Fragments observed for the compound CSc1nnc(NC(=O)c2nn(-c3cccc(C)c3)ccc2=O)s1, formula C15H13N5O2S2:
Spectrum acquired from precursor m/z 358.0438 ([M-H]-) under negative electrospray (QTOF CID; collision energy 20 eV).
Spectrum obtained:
158.062; 100 / 185.072; 20 = C11H9N2O- / 198.976; 15 / 253.073; 49 / 358.043; 63 = C15H12N5O2S2-
CCS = 194.6
